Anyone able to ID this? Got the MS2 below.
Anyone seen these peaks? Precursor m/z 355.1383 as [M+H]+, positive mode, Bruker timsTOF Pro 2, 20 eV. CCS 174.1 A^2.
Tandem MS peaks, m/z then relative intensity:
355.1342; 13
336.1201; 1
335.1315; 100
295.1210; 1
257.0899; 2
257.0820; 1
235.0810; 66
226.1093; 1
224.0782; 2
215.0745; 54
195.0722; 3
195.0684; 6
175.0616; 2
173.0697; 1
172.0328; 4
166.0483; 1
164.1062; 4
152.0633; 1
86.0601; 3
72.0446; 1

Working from [M+H]+: M = 355.1383 - 1.0073 = 354.1310 Da.
Elemental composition C16H17F3N4O2 (+1.9 ppm, RDBE 9), picked from 83 formulas within 10 ppm.
Identify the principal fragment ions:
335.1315 C16H17F2N4O2+, loss of hydrogen fluoride (FH)
235.0810 C8H10F3N4O+, loss of C8H8O
164.1062 C10H14NO+, loss of C6H4F3N3O
Fragments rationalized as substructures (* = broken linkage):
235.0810 *CCN(*)C(=O)Nc1cn(C)nc1C(F)(F)F
164.1062 *N1CCOCC1c1ccccc1
Result: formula C16H17F3N4O2, SMILES C(=O)(Nc1cn(C)nc1C(F)(F)F)N1CCOCC1c1ccccc1
